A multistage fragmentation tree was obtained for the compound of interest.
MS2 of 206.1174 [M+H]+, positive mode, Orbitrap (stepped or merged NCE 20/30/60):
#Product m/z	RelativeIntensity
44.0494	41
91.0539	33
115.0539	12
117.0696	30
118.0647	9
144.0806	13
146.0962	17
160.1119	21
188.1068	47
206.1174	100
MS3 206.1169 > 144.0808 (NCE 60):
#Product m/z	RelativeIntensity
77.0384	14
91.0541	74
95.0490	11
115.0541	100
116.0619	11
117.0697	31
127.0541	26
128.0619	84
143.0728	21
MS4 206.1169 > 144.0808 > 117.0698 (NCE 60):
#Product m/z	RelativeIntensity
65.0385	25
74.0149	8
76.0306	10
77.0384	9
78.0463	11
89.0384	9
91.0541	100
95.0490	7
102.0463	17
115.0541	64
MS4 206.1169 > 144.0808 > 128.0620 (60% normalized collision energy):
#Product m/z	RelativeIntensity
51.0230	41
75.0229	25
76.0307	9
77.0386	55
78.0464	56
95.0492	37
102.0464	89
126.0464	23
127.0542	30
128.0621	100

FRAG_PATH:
C12H16NO2+ -(C2H6O2)-> C10H10N+ -(CHN)-> C9H9+
C12H16NO2+ -(C2H6O2)-> C10H10N+ -(H2N)-> C10H8+
- Which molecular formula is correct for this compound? C12H15NO2
- Molecular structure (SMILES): O=C(O)C1CNCC(c2ccccc2)C1
